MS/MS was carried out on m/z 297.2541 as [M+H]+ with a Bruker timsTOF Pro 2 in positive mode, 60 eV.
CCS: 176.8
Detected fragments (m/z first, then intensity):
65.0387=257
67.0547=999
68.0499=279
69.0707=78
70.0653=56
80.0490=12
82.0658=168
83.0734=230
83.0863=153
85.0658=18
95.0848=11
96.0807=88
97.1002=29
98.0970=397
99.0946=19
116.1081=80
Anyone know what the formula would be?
C17H32N2O2
Annotated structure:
N(C)(CC1CC(O)C1)C(=O)NCC1(CC(C)C)CCCC1
